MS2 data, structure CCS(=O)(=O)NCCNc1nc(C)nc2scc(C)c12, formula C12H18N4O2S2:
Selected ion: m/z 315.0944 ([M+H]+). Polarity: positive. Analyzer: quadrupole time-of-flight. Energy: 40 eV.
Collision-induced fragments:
  136.044 [6] = C4H10NO2S+
  152.041 [22]
  163.033 [25] = C8H7N2S+
  164.041 [28] = C8H8N2S+
  179.052 [9]
  179.065 [6]
  180.060 [63] = C8H10N3S+
  192.060 [100] = C9H10N3S+
  193.067 [93]
  206.075 [60] = C10H12N3S+
  223.102 [9] = C10H15N4S+
  315.094 [25] = C12H19N4O2S2+
